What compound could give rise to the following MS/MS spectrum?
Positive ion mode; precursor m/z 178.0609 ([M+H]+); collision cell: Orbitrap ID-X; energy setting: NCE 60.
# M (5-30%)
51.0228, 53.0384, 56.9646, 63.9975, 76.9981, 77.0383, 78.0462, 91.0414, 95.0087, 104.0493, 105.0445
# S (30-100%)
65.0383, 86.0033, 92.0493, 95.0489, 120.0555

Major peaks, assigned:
120.0555 C6H6N3+; 77.0383 C6H5+
What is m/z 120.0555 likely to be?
C6H6N3+
Proposed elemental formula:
C8H7N3O2
Deduced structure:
O=C(O)Cn1nnc2ccccc21
